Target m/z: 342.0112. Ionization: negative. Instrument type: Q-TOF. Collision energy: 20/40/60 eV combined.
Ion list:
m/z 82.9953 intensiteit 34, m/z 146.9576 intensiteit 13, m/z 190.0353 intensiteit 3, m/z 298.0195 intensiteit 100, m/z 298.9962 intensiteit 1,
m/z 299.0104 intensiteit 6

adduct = [M-H]-
formula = C13H13NO6S2
smiles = O=C(O)c1cc(S(=O)(=O)N2CCOCC2c2ccco2)cs1
